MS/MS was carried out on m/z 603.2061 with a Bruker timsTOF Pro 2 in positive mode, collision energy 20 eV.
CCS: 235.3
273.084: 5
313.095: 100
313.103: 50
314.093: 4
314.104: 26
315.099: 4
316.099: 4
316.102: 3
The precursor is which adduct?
[2M+Na]+
Best-fit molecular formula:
C15H18N2O2S
